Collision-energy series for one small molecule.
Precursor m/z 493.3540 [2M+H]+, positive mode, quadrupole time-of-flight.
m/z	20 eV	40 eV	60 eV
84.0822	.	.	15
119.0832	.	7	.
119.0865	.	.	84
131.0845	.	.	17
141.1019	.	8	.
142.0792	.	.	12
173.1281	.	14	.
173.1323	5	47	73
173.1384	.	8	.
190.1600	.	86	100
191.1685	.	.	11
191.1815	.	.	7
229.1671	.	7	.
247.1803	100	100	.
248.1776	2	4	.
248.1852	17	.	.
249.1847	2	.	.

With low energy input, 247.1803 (C15H23N2O+) is the prominent product ion; with high energy input, 190.1600 (C13H20N+) is.
fragments	247.1803 C15H23N2O+, 191.1685 C13H21N+, 190.1600 C13H20N+, 173.1323 C13H17+, 142.0792 C11H10+, 119.0865 C9H11+, 84.0822 C5H10N+
formula	C15H22N2O
smiles	Cc1cccc(C2CCCCN2C(=O)CN)c1C
name	2-amino-1-[2-(2,3-dimethylphenyl)piperidin-1-yl]ethan-1-one
